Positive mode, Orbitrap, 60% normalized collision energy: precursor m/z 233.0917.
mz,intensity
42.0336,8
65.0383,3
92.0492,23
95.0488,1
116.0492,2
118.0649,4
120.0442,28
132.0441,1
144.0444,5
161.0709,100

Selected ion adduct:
[M+H]+
If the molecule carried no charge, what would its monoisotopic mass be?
232.0848
Formulas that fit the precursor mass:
C10H14F2N2S (-0.7 ppm), C9H16ClF3O (+1.1 ppm), C12H12N2O3 (-1.6 ppm), C7H13ClN6O (+2.1 ppm), C7H12F4N2O2 (+4.0 ppm); 7 CHNOPSFCl formulas within 5 ppm
Q: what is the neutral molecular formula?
C12H12N2O3
Top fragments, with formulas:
161.0709 C9H9N2O+, 144.0444 C9H6NO+
Determine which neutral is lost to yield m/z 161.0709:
C3H4O2
Predicted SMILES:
Cc1nc2ccccc2c(=O)n1C(C)C(=O)O
